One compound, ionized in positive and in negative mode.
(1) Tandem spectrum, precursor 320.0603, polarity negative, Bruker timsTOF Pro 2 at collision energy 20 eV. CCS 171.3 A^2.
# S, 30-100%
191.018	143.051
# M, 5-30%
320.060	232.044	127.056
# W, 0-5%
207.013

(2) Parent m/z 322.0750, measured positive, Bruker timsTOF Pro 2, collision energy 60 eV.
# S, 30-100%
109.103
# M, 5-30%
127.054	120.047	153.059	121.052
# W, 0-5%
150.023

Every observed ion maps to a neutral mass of 321.0676 from 320.0603 as [M-H]-, 321.0677 from 322.0750 as [M+H]+.
FORMULA: C15H15NO5S
FRAGMENTS: from the [M-H]- precursor, 232.044 C12H10NO2S-, 191.018 C10H7O2S-, 127.056 C10H7-
SMILES: O=C(O)C1COCCN1S(=O)(=O)c1cccc2ccccc12
NAME: 4-(naphthalene-1-sulfonyl)morpholine-3-carboxylic acid
